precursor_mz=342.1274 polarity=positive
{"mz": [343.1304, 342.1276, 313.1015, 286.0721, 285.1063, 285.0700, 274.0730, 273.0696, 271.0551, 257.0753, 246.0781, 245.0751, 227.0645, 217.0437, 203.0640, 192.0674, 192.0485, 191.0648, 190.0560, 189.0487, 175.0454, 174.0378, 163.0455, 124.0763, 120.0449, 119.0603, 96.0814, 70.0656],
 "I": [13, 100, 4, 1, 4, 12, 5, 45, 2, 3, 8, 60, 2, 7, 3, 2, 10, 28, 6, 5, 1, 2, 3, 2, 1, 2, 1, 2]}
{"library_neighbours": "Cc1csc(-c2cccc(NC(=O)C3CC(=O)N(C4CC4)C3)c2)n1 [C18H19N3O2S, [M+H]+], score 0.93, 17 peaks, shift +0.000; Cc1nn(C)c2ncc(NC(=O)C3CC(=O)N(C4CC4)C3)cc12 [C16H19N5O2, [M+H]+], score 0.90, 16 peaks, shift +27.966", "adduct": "[M+H]+", "candidate_formulas": "C18H19N3O2S (+1.0 ppm), C9H20ClN7O5 (-3.9 ppm), C10H18ClF2N7O2 (+6.6 ppm); 64 CHNOPSFCl formulas within 10 ppm", "formula": "C18H19N3O2S", "fragments": "285.0700 C15H13N2O2S+; 273.0696 C14H13N2O2S+; 245.0751 C13H13N2OS+; 217.0437 C11H9N2OS+; 191.0648 C10H11N2S+", "groups": "amide, lactam, benzene ring, thiazole", "smiles": "Cc1csc(-c2ccc(NC(=O)C3CC(=O)N(C4CC4)C3)cc2)n1", "instrument": "Bruker timsTOF Pro 2", "collision_energy": "stepped 20/40/60 eV", "ccs": "190.6"}
